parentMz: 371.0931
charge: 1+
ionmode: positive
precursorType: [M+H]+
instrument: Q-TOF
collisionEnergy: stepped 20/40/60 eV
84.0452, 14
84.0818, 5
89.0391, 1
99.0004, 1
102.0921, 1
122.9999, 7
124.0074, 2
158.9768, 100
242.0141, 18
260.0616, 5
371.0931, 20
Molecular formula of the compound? C17H20Cl2N2O3
Substance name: 5-{4-[(3,4-dichlorophenyl)methoxy]piperidine-1-carbonyl}pyrrolidin-2-one
SMILES: O=C1CCC(C(=O)N2CCC(OCc3ccc(Cl)c(Cl)c3)CC2)N1
